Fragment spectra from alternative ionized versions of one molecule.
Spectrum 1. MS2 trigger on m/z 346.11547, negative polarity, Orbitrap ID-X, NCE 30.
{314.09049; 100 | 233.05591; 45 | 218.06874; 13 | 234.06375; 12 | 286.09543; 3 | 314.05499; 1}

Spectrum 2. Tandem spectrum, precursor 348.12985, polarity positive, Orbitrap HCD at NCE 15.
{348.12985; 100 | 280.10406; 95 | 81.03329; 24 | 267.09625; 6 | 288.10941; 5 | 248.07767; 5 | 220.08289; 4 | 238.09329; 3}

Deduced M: 347.1227 from 346.11547 as [M-H]-; 347.1226 from 348.12985 as [M+H]+.
- From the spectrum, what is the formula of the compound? C15H17N5O5
- Main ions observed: from the [M-H]- precursor, 314.09049 C14H12N5O4-, 234.06375 C9H8N5O3-, 218.06874 C9H8N5O2-
- Give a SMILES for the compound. COC(=O)Cn1c(NCc2ccco2)nc2c1c(=O)n(C)c(=O)n2C
